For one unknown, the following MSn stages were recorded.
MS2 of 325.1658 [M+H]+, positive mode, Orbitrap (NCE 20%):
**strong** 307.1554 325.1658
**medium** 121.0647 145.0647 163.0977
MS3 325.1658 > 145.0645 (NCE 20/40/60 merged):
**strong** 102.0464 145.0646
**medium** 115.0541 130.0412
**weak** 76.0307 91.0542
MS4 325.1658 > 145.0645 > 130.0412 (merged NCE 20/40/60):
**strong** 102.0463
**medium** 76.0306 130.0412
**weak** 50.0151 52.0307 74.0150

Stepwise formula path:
C18H21N4O2+ -(C8H12N4O)-> C10H9O+ -(CH3)-> C9H6O+
1. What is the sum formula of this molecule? C18H20N4O2
2. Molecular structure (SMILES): c1cc(OC)ccc1CCC(=O)Nc1cccn2nc(CC)nc12
3. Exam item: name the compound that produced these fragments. N-{2-ETHYL-[1,2,4]TRIAZOLO[1,5-A]PYRIDIN-8-YL}-3-(4-METHOXYPHENYL)PROPANAMIDE
